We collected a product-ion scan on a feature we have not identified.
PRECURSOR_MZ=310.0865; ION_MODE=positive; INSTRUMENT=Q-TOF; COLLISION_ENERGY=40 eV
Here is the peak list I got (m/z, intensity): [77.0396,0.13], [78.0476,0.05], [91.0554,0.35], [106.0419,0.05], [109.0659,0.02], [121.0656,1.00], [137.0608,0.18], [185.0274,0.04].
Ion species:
[M+H]+
Provide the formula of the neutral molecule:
C13H15N3O4S
What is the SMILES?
COc1ccc(S(=O)(=O)Nc2nnc(C3CC3)o2)c(C)c1
